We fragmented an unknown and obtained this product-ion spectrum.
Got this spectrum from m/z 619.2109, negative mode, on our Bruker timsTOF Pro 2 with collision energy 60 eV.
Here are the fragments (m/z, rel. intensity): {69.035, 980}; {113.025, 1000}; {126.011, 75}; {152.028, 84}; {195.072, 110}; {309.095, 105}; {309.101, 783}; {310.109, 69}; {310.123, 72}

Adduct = [2M-H]-
Formula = C15H19ClN2O3
Smiles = O=C(O)CCCC(=O)N1CCN(c2ccccc2Cl)CC1
